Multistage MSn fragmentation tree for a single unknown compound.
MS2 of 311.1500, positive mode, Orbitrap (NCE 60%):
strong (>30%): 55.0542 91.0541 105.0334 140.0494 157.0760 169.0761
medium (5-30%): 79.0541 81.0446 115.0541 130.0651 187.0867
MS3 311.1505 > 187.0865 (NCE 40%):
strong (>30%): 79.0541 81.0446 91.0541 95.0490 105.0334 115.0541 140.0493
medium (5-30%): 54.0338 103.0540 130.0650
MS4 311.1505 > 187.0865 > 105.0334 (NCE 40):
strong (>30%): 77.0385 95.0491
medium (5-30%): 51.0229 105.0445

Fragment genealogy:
C17H19N4O2+ -(C6H8N2O)-> C11H11N2O+ -(C4H6N2)-> C7H5O+
How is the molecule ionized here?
[M+H]+
Formula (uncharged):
C17H18N4O2
Predicted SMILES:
C(c1noc(Cn2cc(C(O)c3ccccc3)cn2)n1)C1CC1
